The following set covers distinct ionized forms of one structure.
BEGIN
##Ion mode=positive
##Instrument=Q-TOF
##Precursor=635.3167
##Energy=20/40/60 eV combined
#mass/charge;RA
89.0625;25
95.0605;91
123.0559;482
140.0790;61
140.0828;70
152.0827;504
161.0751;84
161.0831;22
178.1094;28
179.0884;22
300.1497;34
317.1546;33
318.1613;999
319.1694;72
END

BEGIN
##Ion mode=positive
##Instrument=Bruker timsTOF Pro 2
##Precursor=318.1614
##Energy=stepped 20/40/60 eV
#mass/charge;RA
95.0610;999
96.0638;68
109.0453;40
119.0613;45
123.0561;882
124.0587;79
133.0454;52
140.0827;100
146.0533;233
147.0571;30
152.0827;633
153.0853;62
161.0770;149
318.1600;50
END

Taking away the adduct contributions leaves 317.1547 from 635.3167 as [2M+H]+; 317.1541 from 318.1614 as [M+H]+.
formula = C17H20FN3O2
fragments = from the [M+H]+ precursor, 161.0770 C11H10F+; 146.0533 C10H7F+; 133.0454 C9H6F+; 109.0453 C7H6F+
smiles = c1cc(C2OCCC2CNC(=O)Cc2cc(C)[nH]n2)ccc1F
